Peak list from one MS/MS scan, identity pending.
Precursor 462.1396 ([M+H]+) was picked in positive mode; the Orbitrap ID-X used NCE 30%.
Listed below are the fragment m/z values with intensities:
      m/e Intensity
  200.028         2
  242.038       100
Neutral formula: C24H20FN5O2S
Structure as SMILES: O=C(CSc1nnc2ccc3ccccc3n12)N1CCC(c2noc3ccc(F)cc23)CC1
